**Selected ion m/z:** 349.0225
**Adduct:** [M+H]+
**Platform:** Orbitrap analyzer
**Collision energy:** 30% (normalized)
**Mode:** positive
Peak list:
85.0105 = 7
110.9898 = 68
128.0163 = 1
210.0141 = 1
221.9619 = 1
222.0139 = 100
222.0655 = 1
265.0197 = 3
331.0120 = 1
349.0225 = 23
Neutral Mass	348.0158
Precursor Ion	C16H14ClN2OS2+
Fragments	265.0197 C12H10ClN2OS+; 222.0139 C11H9ClNS+; 110.9898 C5H3OS+; 85.0105 C4H5S+
Formula	C16H13ClN2OS2
Rdbe	11
Groups	amide, benzene ring, thiophene, thiazole, aryl chloride
Smiles	O=C(NCCc1csc(-c2ccc(Cl)cc2)n1)c1cccs1
Name	N-{2-[2-(4-chlorophenyl)-1,3-thiazol-4-yl]ethyl}thiophene-2-carboxamide
